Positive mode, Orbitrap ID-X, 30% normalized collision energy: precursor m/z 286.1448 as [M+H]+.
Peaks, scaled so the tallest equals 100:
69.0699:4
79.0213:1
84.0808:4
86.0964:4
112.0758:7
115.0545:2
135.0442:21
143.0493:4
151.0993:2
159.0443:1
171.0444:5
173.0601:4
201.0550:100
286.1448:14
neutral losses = C5H11N (piperidine) to 201.0550
formula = C17H19NO3
smiles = O=C(C=CC=Cc1ccc2c(c1)OCO2)N1CCCCC1
name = piperine
main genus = Piper
